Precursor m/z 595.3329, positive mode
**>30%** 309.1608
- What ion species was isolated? [2M+Na]+
- Molecular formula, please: C14H26N2O2S
- Note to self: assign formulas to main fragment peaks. 309.1608 C14H26N2NaO2S+
- MS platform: Bruker timsTOF Pro 2
- Energy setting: 40 eV
- CCS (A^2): 244.3
